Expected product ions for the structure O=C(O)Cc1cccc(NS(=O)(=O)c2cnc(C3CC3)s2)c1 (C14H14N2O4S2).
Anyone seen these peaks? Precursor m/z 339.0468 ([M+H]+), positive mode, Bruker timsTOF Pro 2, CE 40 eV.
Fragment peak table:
162.0376:100 125.0298:83[C6H7NS+] 151.0632:36 229.0799:20 106.0655:18[C7H8N+] 118.0656:18[C8H8N+] 124.0219:15[C6H6NS+] 135.0264:14 128.0500:14 122.0605:11[C7H8NO+] 94.0660:10[C6H8N+] 130.0658:9 161.0299:8
